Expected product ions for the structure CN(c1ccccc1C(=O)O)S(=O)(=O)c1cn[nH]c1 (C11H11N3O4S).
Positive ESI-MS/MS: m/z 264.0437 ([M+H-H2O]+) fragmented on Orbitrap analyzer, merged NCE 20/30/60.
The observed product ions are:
134.060 100 C8H8NO+ / 130.991 30 C3H3N2O2S+ / 264.044 18 C11H10N3O3S+ / 79.021 18
91.054 11 C7H7+ / 106.065 11 C7H8N+ / 200.082 10 / 132.044 9 C8H6NO+
95.049 9 C6H7O+ / 79.054 7 C6H7+ / 83.024 6 / 116.049 6 C8H6N+
104.049 5 C7H6N+ / 144.080 5 / 204.076 5 / 81.044 5
172.075 4
